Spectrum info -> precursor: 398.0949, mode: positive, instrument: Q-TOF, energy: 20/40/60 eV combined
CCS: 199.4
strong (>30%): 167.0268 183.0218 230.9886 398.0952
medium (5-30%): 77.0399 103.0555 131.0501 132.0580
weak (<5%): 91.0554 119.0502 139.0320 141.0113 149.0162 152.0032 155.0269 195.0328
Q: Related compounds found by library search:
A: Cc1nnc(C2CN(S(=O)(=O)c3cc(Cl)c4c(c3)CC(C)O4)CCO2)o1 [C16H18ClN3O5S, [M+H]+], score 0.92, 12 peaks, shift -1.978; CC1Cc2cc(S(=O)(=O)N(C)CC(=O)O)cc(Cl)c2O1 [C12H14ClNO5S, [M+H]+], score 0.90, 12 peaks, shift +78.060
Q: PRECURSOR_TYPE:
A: [M+H]+
Q: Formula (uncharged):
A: C17H20ClN3O4S
Q: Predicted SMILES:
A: CC1Cc2cc(S(=O)(=O)Nc3nnc(CC4CCCC4)o3)cc(Cl)c2O1
